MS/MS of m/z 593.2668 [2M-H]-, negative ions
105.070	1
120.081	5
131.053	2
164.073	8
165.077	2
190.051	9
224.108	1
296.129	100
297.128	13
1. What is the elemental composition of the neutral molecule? C18H19NO3
2. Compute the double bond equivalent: 10
3. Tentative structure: Cc1ccc(CC(=O)Nc2ccc(CCC(=O)O)cc2)cc1
4. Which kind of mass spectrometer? Bruker timsTOF Pro 2
5. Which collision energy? 20/40/60 eV combined
6. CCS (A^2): 234.9
